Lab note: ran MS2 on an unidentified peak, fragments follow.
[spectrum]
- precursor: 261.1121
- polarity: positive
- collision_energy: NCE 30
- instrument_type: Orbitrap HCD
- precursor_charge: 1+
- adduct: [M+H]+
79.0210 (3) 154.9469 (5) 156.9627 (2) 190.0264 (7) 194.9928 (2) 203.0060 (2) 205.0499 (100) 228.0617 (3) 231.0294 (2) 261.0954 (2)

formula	C15H16O4
smiles	COc1cc2ccc(=O)oc2c(CC=C(C)C)c1O
name	Cedrelopsin
reported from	Clausena excavata, Cedrelopsis grevei
